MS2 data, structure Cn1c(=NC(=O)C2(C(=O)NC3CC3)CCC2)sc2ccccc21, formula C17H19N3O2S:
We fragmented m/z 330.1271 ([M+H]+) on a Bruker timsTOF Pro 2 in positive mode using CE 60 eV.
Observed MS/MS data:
136.0222, 8
148.0152, 7
149.0301, 12
150.0013, 2
150.0280, 2
163.0332, 3 C8H7N2S+
164.0170, 4
165.0493, 2 C8H9N2S+
176.0044, 25 C8H4N2OS+
191.0279, 100 C9H7N2OS+
CCS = 177.6
